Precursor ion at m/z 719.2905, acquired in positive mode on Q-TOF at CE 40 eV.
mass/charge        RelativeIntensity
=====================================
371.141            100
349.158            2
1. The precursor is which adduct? [2M+Na]+
2. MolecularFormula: C18H24N2O3S
3. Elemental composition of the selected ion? C36H48N4NaO6S2+
